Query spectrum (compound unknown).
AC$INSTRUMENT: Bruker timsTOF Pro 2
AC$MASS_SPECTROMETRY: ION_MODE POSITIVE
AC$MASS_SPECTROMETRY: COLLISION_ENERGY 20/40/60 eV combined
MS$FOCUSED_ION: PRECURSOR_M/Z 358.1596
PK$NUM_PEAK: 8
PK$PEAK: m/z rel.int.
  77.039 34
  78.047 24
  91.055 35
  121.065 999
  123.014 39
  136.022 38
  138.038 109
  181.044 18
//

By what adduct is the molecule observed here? [M+H]+. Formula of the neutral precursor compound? C19H23N3O2S. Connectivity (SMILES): COc1ccc(CN(C(=O)NC(c2nccs2)C2CC2)C2CC2)cc1. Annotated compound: 1-cyclopropyl-3-[cyclopropyl(1,3-thiazol-2-yl)methyl]-1-[(4-methoxyphenyl)methyl]urea.
